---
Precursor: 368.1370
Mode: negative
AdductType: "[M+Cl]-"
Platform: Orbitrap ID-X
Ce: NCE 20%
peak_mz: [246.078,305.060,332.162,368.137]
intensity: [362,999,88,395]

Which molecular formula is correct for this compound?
C17H23N3O4
Peak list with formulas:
332.162 C17H22N3O4-
Which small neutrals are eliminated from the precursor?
ClH (hydrogen chloride) to 332.162
Structure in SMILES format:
C1CC(NC(=O)Nc2ccc3c(c2)CN(C(=O)OC)CC3)CCO1
